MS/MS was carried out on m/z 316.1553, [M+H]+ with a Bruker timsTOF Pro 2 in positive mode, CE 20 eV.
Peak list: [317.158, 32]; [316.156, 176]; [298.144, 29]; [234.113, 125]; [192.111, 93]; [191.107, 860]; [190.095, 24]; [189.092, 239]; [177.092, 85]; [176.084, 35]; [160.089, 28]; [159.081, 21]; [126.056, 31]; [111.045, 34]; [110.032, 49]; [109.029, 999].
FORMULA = C18H21NO4
FRAGMENTS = 234.113 C13H16NO3+, 191.107 C12H15O2+, 189.092 C12H13O2+, 177.092 C11H13O2+, 109.029 C6H5O2+
SMILES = COc1cc(CC2CN(C(=O)c3occc3C)C2)cc(OC)c1
